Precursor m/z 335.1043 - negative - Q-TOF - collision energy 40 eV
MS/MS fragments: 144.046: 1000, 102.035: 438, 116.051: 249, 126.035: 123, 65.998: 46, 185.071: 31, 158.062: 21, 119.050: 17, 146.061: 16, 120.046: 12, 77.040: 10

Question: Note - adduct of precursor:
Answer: [M-H]-
Question: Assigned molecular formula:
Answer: C19H16N2O4
Question: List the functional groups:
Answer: carboxylic acid, amide, benzene ring
Question: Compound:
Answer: 3-{[1-(5-phenyl-1,3-oxazol-2-yl)ethyl]carbamoyl}benzoic acid
Question: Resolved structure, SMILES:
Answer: CC(NC(=O)c1cccc(C(=O)O)c1)c1ncc(-c2ccccc2)o1
